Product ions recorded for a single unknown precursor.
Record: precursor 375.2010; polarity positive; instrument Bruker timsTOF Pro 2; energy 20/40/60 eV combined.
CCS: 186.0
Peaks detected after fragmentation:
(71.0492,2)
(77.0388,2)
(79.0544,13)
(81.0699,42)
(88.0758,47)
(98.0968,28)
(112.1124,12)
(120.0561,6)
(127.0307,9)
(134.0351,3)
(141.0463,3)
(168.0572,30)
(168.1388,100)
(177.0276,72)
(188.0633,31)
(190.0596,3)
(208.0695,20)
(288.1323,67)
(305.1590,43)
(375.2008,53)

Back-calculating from [M+H]+, 375.2010 - 1.0073 yields a neutral mass of 374.1937 Da.
formula_candidates=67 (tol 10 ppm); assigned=C17H25F3N4O2; error=+2.0 ppm; rdbe=6
Assigned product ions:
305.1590 C13H20F3N4O+, loss of C4H6O
288.1323 C13H17F3N3O+, loss of C4H9NO
188.0633 C7H8F2N3O+, loss of C10H18FNO
177.0276 C6H4F3N2O+, loss of C11H22N2O
168.1388 C10H18NO+, loss of C7H8F3N3O
88.0758 C4H10NO+, loss of C13H16F3N3O
81.0699 C6H9+, loss of C11H17F3N4O2
Fragment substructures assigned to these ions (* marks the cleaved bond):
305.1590 *NC1CCC(N(C)C(=O)c2cnn(C)c2C(F)(F)F)CC1
288.1323 *C1CCC(N(C)C(=O)c2cnn(C)c2C(F)(F)F)CC1
177.0276 *C(=O)c1cnn(C)c1C(F)(F)F
168.1388 *C1CCC(NC(=O)CCC)CC1
The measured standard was N-(4-butanamidocyclohexyl)-N,1-dimethyl-5-(trifluoromethyl)-1H-pyrazole-4-carboxamide (C17H25F3N4O2), SMILES CCCC(=O)NC1CCC(N(C)C(=O)c2cnn(C)c2C(F)(F)F)CC1.
